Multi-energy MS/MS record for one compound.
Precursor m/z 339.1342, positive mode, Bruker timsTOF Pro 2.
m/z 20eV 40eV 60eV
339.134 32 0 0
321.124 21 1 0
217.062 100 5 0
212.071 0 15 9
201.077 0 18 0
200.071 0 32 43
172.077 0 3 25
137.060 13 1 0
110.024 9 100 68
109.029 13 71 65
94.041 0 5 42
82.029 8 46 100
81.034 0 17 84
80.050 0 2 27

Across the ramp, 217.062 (C11H9N2O3+) is the base peak at the low end and 82.029 (C4H4NO+) at the high end.
1. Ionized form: [M+H]+
2. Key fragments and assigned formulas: 321.124 C19H17N2O3+; 217.062 C11H9N2O3+; 212.071 C13H10NO2+; 201.077 C12H11NO2+; 200.071 C12H10NO2+; 172.077 C11H10NO+; 137.060 C8H9O2+; 110.024 C5H4NO2+
3. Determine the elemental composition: C19H18N2O4
4. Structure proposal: CCOc1ccc(Oc2ccccc2NC(=O)c2cc(C)no2)cc1
